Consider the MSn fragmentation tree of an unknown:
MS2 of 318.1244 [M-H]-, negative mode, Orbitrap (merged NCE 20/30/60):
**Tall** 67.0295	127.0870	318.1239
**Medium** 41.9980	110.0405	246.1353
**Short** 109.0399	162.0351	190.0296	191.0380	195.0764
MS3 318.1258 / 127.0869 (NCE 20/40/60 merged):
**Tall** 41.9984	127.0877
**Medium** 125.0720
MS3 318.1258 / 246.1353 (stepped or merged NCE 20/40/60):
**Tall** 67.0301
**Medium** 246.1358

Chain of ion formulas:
C16H17FN3O3-, minus C10H6FNO2 gives C6H11N2O-
1. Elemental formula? C16H18FN3O3
2. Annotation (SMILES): NC(=O)C1CCN(C2CC(=O)N(c3cccc(F)c3)C2=O)CC1
